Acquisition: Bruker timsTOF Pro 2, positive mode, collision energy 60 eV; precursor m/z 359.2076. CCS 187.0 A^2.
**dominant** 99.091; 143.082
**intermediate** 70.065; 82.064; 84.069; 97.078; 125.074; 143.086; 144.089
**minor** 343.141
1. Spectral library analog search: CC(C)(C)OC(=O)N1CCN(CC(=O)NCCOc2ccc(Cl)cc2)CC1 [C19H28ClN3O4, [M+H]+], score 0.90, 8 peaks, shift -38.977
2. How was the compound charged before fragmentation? [M+H]+
3. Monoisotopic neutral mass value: 358.2005
4. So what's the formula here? C19H26N4O3
5. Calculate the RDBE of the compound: 9
6. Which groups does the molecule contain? tertiary amine, carbamate, benzene ring, piperazine
7. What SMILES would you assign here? CC(C)(C)OC(=O)N1CCN(Cc2nnc(Cc3ccccc3)o2)CC1
8. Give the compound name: tert-butyl 4-[(5-benzyl-1,3,4-oxadiazol-2-yl)methyl]piperazine-1-carboxylate
